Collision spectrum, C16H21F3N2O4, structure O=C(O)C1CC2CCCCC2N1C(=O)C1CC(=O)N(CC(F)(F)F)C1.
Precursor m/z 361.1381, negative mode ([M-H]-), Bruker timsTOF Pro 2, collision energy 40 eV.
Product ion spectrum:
mz <- c(103.9952, 124.0013, 124.0201, 124.0401, 144.0265, 164.0328, 168.1032, 172.0216, 174.0369, 178.0872, 188.1078, 190.1239, 192.0276, 192.1394, 206.1185, 361.1370)
abundance <- c(0.056, 0.039, 0.266, 0.140, 0.173, 0.092, 1.000, 0.037, 0.029, 0.042, 0.042, 0.037, 0.072, 0.123, 0.326, 0.031)
Collision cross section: 184.1
